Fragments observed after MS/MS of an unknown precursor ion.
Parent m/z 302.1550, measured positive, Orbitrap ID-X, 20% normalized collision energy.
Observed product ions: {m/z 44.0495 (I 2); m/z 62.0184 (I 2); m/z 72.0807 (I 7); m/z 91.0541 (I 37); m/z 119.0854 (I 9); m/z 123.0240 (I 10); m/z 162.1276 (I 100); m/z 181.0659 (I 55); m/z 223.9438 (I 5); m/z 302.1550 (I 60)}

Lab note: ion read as [M+H]+, so M = 302.1550 - 1.0073 = 301.1477 Da.
Elemental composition C18H20FNO2 (-0.3 ppm, RDBE 9), picked from 14 formulas within 5 ppm.
Fragment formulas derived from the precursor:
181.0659 C10H10FO2+, loss of C8H11N
162.1276 C11H16N+, loss of C7H5FO2
123.0240 C7H4FO+, loss of C11H17NO
119.0854 C9H11+, loss of C9H10FNO2
91.0541 C7H7+, loss of C11H14FNO2; benzyl/tropylium
72.0807 C4H10N+, loss of C14H11FO2
Fragment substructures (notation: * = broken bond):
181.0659 *CC(C)OC(=O)c1ccc(F)cc1
162.1276 *C(C)CN(C)Cc1ccccc1
123.0240 *C(=O)c1ccc(F)cc1
91.0541 *Cc1ccccc1
It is 1-[benzyl(methyl)amino]propan-2-yl 4-fluorobenzoate, C18H20FNO2; SMILES string CC(CN(C)Cc1ccccc1)OC(=O)c1ccc(F)cc1.
